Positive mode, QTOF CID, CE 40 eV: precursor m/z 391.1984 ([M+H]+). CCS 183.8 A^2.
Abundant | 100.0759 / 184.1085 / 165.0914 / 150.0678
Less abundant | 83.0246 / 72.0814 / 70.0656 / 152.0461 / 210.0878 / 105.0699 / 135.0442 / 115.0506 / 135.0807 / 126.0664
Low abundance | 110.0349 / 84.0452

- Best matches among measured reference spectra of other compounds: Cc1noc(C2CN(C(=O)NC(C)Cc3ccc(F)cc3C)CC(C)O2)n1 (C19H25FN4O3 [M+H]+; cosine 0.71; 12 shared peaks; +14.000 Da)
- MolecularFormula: C19H26N4O5
- Ion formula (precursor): C19H27N4O5+
- Give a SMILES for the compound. COc1ccc(OC)c(CCNC(=O)N2CC(C)OC(c3nc(C)no3)C2)c1
